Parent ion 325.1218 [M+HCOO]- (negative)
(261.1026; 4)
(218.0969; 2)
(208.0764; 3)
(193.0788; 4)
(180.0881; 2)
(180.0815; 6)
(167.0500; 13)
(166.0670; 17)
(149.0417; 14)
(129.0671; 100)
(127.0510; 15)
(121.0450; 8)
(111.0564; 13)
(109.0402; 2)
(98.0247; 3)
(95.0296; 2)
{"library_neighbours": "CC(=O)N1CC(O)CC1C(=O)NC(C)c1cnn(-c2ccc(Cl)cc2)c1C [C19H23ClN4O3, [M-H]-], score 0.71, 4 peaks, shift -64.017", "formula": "C14H17FN2O3", "fragments": "166.0670 C9H9FNO-; 129.0671 C5H9N2O2-; 127.0510 C5H7N2O2-", "smiles": "NC(=O)C1CC(O)CN1C(=O)CCc1ccc(F)cc1", "instrument": "Bruker timsTOF Pro 2", "collision_energy": "40 eV", "ccs": "172.0"}
